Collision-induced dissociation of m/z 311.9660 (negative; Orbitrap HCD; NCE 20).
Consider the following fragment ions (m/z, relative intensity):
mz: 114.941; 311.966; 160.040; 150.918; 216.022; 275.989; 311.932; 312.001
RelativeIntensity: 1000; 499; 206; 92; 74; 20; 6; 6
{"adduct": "[M-H]-", "neutral_mass": "312.9731", "fragments": "160.040 C9H6NO2-, 150.918 C4HCl2S-, 114.941 C4ClS-", "formula": "C13H9Cl2NO2S", "smiles": "CC(=O)c1ccc(NC(=O)c2cc(Cl)sc2Cl)cc1", "name": "N-(4-acetylphenyl)-2,5-dichlorothiophene-3-carboxamide"}
